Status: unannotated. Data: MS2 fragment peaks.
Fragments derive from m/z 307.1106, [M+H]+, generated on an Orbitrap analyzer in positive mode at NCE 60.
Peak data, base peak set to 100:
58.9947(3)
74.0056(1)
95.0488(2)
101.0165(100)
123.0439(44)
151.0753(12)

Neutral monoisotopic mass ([M+H]+): 307.1106 - 1.0073 = 306.1033 Da
Mass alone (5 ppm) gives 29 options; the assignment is C15H18N2O3S, error -1.6 ppm, RDBE 8.
Explaining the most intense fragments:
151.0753 C9H11O2+, loss of C6H8N2OS
101.0165 C3H5N2S+, loss of C12H14O3
Rough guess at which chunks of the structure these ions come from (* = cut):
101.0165 *Nc1nccs1
These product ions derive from CCOc1ccc(CC(=O)Nc2nccs2)cc1OCC, molecular formula C15H18N2O3S.
